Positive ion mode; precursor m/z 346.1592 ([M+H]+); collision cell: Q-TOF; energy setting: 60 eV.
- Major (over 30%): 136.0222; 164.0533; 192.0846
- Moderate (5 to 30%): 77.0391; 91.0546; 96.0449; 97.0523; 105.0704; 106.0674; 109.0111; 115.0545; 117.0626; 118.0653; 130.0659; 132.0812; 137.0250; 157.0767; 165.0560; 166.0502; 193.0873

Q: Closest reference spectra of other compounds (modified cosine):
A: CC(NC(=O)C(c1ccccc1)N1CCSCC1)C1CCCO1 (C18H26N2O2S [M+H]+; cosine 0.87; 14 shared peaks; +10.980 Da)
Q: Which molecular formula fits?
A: C18H23N3O2S
Q: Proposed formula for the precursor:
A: C18H24N3O2S+
Q: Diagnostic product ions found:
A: 91.0546 = benzyl/tropylium, 77.0391 = phenyl
Q: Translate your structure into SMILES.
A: c1(CN(C)C(=O)C(c2ccccc2)N2CCSCC2)cc(C)on1
